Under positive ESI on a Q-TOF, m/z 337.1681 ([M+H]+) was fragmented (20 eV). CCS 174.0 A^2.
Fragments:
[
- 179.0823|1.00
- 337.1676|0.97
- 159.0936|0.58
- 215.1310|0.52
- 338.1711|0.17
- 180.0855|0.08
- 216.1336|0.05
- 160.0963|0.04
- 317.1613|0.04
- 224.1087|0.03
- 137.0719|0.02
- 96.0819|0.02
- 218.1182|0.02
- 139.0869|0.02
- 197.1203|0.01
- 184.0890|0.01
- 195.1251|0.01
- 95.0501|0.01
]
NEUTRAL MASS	336.1598
PRECURSOR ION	C16H22FN4O3+
FRAGMENTS	317.1613 C16H21N4O3+, 215.1310 C9H16FN4O+, 159.0936 C7H12FN2O+
NEUTRAL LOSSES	FH (hydrogen fluoride) to 317.1613
FORMULA	C16H21FN4O3
RDBE	8
GROUPS	amide, aniline nitrogen, pyrrolidine, furan
SMILES	Cc1nnc(N2CC(F)CC2CN(C)C(=O)CCc2ccoc2)o1
